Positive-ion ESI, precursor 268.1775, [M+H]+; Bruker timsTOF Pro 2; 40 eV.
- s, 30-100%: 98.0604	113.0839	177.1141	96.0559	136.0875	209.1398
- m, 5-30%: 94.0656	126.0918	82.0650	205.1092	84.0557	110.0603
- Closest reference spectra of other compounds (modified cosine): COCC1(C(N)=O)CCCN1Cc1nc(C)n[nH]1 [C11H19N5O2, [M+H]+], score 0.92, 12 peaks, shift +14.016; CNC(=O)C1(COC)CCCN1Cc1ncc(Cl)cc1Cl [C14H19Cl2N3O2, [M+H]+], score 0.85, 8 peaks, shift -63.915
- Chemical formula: C12H21N5O2
- What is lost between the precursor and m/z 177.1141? C3H9NO2
- Compound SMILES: CNC(=O)C1(COC)CCCN1Cc1nc(C)n[nH]1
